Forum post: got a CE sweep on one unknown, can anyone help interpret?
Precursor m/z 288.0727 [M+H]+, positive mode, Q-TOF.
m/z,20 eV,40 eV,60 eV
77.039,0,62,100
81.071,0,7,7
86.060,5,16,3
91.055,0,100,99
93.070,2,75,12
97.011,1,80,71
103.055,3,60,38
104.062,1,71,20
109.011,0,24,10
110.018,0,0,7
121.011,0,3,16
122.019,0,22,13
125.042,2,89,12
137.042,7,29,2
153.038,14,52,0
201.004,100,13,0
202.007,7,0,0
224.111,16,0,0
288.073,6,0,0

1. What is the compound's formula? C12H17NO3S2
2. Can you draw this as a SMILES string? CC1(c2ccc(S(=O)(=O)N3CCOCC3)s2)CC1
3. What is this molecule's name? 4-{[5-(1-methylcyclopropyl)thiophen-2-yl]sulfonyl}morpholine
